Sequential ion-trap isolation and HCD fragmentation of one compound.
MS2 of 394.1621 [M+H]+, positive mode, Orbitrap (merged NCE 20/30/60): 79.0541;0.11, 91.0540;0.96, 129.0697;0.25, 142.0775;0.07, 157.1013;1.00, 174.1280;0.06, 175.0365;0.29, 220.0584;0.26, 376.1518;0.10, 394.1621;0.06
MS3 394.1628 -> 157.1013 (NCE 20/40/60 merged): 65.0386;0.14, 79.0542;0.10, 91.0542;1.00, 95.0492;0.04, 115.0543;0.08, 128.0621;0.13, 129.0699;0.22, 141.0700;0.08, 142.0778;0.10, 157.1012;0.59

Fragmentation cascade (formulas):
C21H23F3NO3+ -(C9H10F3NO3)-> C12H13+
- What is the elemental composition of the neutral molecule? C21H22F3NO3
- Assigned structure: O(c1ccc(CC(=O)NC2CCC(O)(c3ccccc3)CC2)cc1)C(F)(F)F
